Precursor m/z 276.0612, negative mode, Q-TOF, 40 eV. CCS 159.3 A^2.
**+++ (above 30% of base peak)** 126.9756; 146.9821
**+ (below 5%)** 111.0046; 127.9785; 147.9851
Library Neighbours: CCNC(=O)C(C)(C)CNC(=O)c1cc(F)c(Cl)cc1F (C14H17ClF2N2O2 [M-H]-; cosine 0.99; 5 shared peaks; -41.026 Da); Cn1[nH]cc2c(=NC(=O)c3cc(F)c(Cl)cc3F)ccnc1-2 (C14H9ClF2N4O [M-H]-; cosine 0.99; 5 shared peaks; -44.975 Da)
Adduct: [M-H]-
Candidate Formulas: C12H14ClF2NO2 (+1.3 ppm), C7H12ClN7O3 (-1.9 ppm), C8H15F3NO4P (-2.2 ppm), C7H14F3N3O3S (-8.4 ppm); 32 CHNOPSFCl formulas within 10 ppm
Formula: C12H14ClF2NO2
Precursor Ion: C12H13ClF2NO2-
Groups: amide; alcohol; benzene ring; aryl fluoride; aryl chloride
Smiles: CCC(O)CCNC(=O)c1cc(F)c(Cl)cc1F
Name: 4-chloro-2,5-difluoro-N-(3-hydroxypentyl)benzamide
